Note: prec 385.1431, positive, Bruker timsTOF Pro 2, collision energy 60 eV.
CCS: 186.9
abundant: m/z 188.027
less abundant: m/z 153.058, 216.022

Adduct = [M+H]+
Neutral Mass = 384.1353
Formula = C20H21ClN4O2
Rdbe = 12
Smiles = O=C(c1cc(-c2ccccn2)ccc1Cl)N1CCCC(N2CCNC2=O)C1
Name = 1-{1-[2-chloro-5-(pyridin-2-yl)benzoyl]piperidin-3-yl}imidazolidin-2-one
